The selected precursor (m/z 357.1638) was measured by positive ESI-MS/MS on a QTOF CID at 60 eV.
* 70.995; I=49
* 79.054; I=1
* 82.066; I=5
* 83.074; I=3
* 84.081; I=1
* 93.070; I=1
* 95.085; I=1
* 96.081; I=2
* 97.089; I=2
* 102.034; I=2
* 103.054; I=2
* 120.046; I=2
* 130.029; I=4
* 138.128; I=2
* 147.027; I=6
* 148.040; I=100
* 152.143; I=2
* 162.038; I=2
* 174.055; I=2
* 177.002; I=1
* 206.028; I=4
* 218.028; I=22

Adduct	[M+H]+
Formula	C20H24N2O2S
Fragments	218.028 C11H8NO2S+; 206.028 C10H8NO2S+; 82.066 C5H8N+
Smiles	CC=CCC1CCCN(Cc2csc(-c3ccc(C(=O)O)cc3)n2)C1
